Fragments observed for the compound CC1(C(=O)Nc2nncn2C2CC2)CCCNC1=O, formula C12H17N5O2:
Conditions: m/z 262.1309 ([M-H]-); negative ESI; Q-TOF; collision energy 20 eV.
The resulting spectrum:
<peaks>
83.0367 7 [C2H3N4-]
112.0769 45 [C6H10NO-]
123.0676 63 [C5H7N4-]
262.1317 100 [C12H16N5O2-]
</peaks>
Collision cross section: 160.7
